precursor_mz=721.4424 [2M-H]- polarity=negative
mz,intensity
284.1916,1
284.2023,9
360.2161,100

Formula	C21H31NO4
Precursor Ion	C42H61N2O8-
Groups	carboxylic acid, amide, methoxy, benzene ring, piperidine
Smiles	COCC1(C(=O)O)CCCN(C(=O)CCc2ccc(C(C)(C)C)cc2)C1
Name	1-[3-(4-tert-butylphenyl)propanoyl]-3-(methoxymethyl)piperidine-3-carboxylic acid
Instrument	Bruker timsTOF Pro 2
Collision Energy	40 eV
Ccs	270.2
